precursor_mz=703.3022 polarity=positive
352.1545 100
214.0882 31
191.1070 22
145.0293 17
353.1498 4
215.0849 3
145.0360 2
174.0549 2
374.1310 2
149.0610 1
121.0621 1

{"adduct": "[2M+H]+", "formula": "C21H21NO4", "fragments": "352.1545 C21H22NO4+, 214.0882 C13H12NO2+, 191.1070 C12H15O2+, 145.0293 C9H5O2+", "smiles": "COc1ccc(OC)c(C2CCCN2C(=O)c2cc3ccccc3o2)c1", "instrument": "Bruker timsTOF Pro 2", "collision_energy": "20/40/60 eV combined", "ccs": "250.5"}
